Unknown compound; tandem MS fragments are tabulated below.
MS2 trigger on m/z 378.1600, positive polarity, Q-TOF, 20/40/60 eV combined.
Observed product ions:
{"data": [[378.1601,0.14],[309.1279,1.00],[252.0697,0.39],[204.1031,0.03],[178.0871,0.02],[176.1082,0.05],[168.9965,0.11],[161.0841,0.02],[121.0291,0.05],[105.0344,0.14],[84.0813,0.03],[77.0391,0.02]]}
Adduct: [M+H]+. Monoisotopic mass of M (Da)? 377.1522. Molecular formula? C17H23N5O3S. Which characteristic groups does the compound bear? amide, sulfonamide, benzene ring, piperidine. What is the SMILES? O=C(NCCCn1ccnn1)c1cccc(S(=O)(=O)N2CCCCC2)c1.
